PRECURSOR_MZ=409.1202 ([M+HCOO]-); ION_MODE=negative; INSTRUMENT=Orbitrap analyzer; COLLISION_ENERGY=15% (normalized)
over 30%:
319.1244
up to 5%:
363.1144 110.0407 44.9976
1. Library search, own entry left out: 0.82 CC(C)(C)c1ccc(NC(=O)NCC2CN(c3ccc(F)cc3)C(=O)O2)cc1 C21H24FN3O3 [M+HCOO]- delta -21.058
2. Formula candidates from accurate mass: C21H17FN2O3 (-0.9 ppm), C16H20F4N2OS (-3.4 ppm), C16H21ClN6S (-4.7 ppm), C10H20ClF3N6O3 (-4.8 ppm); 57 CHNOPSFCl formulas within 5 ppm
3. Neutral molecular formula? C21H17FN2O3
4. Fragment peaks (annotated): 319.1244 C20H16FN2O-, 110.0407 C6H5FN-
5. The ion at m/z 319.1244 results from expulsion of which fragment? C2H2O4
6. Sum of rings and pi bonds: 14
7. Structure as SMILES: O=C(NCC1CN(c2ccc(F)cc2)C(=O)O1)c1cccc2ccccc12
